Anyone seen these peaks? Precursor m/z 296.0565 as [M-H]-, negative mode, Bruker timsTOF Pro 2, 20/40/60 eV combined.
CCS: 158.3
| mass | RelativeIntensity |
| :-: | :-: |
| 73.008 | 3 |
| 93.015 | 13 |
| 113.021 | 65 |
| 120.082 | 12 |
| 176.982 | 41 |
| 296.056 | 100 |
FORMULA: C14H13F2NO2S
SMILES: Cc1cccc(C)c1NS(=O)(=O)c1ccc(F)c(F)c1
